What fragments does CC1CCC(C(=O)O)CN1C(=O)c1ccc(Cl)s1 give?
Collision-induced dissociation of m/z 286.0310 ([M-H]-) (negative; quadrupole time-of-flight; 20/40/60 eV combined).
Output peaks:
80.9815: 41%,
116.9574: 100%,
242.0414: 38%,
286.0323: 29%
